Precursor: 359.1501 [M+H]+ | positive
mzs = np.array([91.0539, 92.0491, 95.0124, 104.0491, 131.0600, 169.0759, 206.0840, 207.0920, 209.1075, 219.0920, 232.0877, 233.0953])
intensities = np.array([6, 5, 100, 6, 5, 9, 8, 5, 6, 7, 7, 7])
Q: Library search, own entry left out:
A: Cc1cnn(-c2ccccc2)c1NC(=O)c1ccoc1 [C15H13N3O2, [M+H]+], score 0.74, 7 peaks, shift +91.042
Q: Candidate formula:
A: C21H18N4O2
Q: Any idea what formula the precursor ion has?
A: C21H19N4O2+
Q: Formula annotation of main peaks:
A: 232.0877 C15H10N3+, 219.0920 C15H11N2+, 206.0840 C14H10N2+, 169.0759 C11H9N2+, 95.0124 C5H3O2+
Q: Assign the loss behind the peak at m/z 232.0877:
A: C6H9NO2
Q: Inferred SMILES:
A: Cc1ccccc1-n1nc2c(c1-n1cccc1)CN(C(=O)c1ccco1)C2
Q: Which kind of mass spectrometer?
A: Orbitrap ID-X
Q: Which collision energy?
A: NCE 60%
